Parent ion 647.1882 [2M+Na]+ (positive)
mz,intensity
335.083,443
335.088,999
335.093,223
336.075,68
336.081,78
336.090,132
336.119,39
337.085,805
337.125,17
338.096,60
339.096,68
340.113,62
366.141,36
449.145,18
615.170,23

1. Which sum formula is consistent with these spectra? C13H17ClN4O3
2. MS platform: Bruker timsTOF Pro 2
3. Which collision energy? 20 eV
4. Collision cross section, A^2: 243.4
